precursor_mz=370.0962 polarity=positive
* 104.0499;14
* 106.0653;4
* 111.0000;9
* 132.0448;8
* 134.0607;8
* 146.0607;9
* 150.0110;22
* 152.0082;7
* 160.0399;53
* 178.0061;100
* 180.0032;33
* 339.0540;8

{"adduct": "[M+H]+", "formula": "C19H16ClN3O3", "fragments": "178.0061 C9H5ClNO+, 160.0399 C9H6NO2+, 150.0110 C8H5ClN+, 146.0607 C9H8NO+, 104.0499 C7H6N+", "rdbe": "13", "name": "3-(3-chlorophenyl)-N-[2-methyl-3-(methylcarbamoyl)phenyl]-1,2-oxazole-5-carboxamide", "smiles": "CNC(=O)c1cccc(NC(=O)c2cc(-c3cccc(Cl)c3)no2)c1C", "instrument": "Bruker timsTOF Pro 2", "collision_energy": "40 eV", "ccs": "201.1"}
